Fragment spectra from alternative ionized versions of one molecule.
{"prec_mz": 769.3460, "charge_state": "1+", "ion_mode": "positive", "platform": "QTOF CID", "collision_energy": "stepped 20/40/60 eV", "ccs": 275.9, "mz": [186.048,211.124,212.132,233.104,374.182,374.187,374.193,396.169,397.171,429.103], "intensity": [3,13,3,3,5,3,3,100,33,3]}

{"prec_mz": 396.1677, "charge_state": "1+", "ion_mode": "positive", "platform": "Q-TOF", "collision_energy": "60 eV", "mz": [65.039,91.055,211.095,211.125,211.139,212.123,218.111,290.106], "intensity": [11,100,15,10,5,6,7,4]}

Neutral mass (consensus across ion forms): 373.1784 from 769.3460 as [2M+Na]+, 373.1785 from 396.1677 as [M+Na]+
Molecular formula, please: C23H23N3O2
Formula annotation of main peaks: from the [2M+Na]+ precursor, 396.169 C23H23N3NaO2+; 211.124 C14H15N2+
Identify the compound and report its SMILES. O=C(NC1CCCc2c1cnn2Cc1ccccc1)C1Cc2ccccc2O1
Putative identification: N-(1-benzyl-4,5,6,7-tetrahydro-1H-indazol-4-yl)-2,3-dihydro-1-benzofuran-2-carboxamide
